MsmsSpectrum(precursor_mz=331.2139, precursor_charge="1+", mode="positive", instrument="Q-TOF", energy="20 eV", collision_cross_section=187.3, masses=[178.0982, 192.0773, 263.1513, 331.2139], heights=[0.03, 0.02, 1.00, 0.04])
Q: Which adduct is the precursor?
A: [M+H]+
Q: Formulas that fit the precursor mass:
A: C11H26N10S (+1.1 ppm), C16H31N2O3P (-1.8 ppm), C18H26N4O2 (+3.2 ppm), C15H30N4O2S (-7.0 ppm); 19 CHNOPSFCl formulas within 10 ppm
Q: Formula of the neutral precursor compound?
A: C18H26N4O2
Q: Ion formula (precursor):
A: C18H27N4O2+
Q: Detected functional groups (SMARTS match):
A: amide, pyrrolidine, pyrazole
Q: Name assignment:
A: N-cyclopropyl-N-(1-cyclopropylethyl)-2-[4-(pyrrolidine-1-carbonyl)-1H-pyrazol-1-yl]acetamide
Q: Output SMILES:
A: CC(C1CC1)N(C(=O)Cn1cc(C(=O)N2CCCC2)cn1)C1CC1
